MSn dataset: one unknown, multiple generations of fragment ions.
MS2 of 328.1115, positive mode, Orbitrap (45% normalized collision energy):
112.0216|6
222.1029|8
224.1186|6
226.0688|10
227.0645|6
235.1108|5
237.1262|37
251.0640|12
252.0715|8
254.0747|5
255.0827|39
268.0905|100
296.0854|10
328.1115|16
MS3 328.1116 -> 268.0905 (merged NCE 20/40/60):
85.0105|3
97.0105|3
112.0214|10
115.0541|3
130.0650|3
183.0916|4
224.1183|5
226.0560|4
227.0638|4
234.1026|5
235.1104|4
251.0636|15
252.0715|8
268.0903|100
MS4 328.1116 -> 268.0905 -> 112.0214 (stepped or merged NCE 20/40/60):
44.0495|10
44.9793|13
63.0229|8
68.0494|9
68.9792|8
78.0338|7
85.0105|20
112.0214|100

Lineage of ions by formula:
C17H18N3O2S+ -(C2H4O2)-> C15H14N3S+
Fragmented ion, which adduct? [M+H]+. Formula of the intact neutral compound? C17H17N3O2S. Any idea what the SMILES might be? S(CC(=O)OC)c1cc(C)nc2c(-c3ccccc3)c(C)nn12.
